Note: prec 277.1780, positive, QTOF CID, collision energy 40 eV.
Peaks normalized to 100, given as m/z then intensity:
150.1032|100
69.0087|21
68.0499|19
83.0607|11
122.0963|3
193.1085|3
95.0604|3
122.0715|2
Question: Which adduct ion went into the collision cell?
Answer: [M+H]+
Question: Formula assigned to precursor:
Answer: C13H21N6O+
Question: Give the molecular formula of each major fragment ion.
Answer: 150.1032 C8H12N3+, 83.0607 C4H7N2+, 69.0087 C2HN2O+, 68.0499 C4H6N+
Question: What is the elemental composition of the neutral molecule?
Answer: C13H20N6O
Question: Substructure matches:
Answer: aniline nitrogen
Question: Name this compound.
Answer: N-{2-ethyl-5H,6H,7H,8H-[1,2,4]triazolo[1,5-a]pyridin-8-yl}-3-(propan-2-yl)-1,2,4-oxadiazol-5-amine
Question: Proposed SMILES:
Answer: CCc1nc2n(n1)CCCC2Nc1nc(C(C)C)no1
